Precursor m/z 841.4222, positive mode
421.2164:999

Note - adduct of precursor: [2M+H]+
Anyone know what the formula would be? C22H32N2O4S
Which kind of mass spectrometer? Bruker timsTOF Pro 2
Which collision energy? 20 eV
Collision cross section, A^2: 289.5
